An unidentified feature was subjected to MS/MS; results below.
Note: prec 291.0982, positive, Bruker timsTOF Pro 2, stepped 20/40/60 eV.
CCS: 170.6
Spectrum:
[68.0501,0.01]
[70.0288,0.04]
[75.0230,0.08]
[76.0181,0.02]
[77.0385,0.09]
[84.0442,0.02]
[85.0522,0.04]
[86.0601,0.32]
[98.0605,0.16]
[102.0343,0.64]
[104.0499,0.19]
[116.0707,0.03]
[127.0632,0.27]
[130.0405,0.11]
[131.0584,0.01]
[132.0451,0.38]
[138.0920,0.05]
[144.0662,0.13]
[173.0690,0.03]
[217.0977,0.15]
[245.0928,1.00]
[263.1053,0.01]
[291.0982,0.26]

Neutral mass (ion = [M+H]+): 291.0982 - 1.0073 = 290.0909 Da.
Note: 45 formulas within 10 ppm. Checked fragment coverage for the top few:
C11H15FN2O6 -1.7 ppm, 70%
C14H14N2O5 +2.2 ppm, 97%
C12H16F2N2O2S +3.0 ppm, 92%
C8H15N6O4P +5.8 ppm, 97%
C12H11FN6O2 -6.3 ppm, 96%
Tie-break: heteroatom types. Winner C14H14N2O5 (+2.2 ppm, RDBE 9); runner-up C8H15N6O4P needs more element kinds.
Candidate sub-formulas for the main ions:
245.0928 C13H13N2O3+, loss of formic acid (or H2O + CO) (CH2O2)
132.0451 C8H6NO+, loss of C6H9NO4
127.0632 C6H9NO2+, loss of C8H6NO3
102.0343 C7H4N+, loss of C7H11NO5
86.0601 C4H8NO+, loss of C10H7NO4
Confirmed: N#Cc1ccc(OCC(=O)N2CCOC(C(=O)O)C2)cc1 (C14H14N2O5).
